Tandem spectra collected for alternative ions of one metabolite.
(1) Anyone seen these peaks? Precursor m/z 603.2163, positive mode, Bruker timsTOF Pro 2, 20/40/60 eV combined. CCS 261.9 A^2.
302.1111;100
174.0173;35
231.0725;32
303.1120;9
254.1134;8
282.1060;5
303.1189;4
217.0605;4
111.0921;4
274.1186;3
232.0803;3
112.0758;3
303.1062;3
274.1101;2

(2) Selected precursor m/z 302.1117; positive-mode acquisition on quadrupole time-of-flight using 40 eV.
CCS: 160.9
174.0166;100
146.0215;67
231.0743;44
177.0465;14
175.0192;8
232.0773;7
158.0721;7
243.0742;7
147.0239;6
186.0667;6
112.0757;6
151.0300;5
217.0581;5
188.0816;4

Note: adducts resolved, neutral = 301.1045 from 603.2163 as [2M+H]+; 301.1044 from 302.1117 as [M+H]+.
Formula: C13H14F3N3O2
Fragments: from the [M+H]+ precursor, 243.0742 C11H10F3N2O+; 231.0743 C10H10F3N2O+; 186.0667 C10H8N3O+; 174.0166 C7H3F3NO+; 146.0215 C6H3F3N+
Smiles: CC1C(=O)N(C)CCN1C(=O)c1cccnc1C(F)(F)F
